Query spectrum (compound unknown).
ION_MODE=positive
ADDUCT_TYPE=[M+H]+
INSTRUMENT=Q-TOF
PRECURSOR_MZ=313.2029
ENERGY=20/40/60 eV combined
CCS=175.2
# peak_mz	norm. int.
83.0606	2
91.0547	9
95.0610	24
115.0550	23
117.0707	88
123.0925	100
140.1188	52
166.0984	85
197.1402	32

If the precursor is [M+H]+, then M = 313.2029 - 1.0073 = 312.1956 Da.
For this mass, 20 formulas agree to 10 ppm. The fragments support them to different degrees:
C15H25FN4O2 -1.7 ppm, 87%
C18H24N4O +2.0 ppm, 92%
C16H29N2O2P -3.3 ppm, 54%
C11H21FN10 +6.9 ppm, 72%
C15H28N4OS -8.8 ppm, 87%
Looks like C18H24N4O is the answer: fragments fit, +2.0 ppm, RDBE 9.
Taking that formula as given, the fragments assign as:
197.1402 C9H17N4O+, loss of C9H8
166.0984 C8H12N3O+, loss of C10H13N
140.1188 C7H14N3+, loss of C11H11NO
123.0925 C7H11N2+, loss of C11H14N2O
117.0707 C9H9+, loss of C9H16N4O
115.0550 C9H7+, loss of C9H18N4O
95.0610 C5H7N2+, loss of C13H18N2O
The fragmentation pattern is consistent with Cc1cc(CC(C)NC(=O)N(C)C2CCc3ccccc32)n[nH]1, formula C18H24N4O.
